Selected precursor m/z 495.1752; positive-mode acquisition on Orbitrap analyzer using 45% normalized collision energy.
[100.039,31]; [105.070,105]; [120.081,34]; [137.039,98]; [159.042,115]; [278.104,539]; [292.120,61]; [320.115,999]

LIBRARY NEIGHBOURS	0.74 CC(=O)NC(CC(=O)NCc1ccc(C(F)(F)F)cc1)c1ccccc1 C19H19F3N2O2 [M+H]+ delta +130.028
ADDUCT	[M+H]+
NEUTRAL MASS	494.1678
FORMULA	C25H21F3N6O2
SMILES	COc1ccc(-c2cc3c4nnc(CCC(=O)NCc5ccccc5C(F)(F)F)n4ccn3n2)cc1
